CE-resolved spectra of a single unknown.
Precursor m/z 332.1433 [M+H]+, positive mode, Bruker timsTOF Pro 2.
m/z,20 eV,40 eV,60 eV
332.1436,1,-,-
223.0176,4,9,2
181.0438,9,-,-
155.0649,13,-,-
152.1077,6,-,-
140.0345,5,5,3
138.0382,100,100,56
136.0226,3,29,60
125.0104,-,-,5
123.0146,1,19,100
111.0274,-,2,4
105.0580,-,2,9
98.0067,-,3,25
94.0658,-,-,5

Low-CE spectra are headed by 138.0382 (C7H8NS+); high-CE spectra are headed by 123.0146 (C6H5NS+).
fragments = 155.0649 C7H11N2S+, 138.0382 C7H8NS+, 136.0226 C7H6NS+, 123.0146 C6H5NS+, 98.0067 C4H4NS+
formula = C17H21N3O2S
smiles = Cc1cccc(OCCNC(=O)NC(c2nccs2)C2CC2)c1
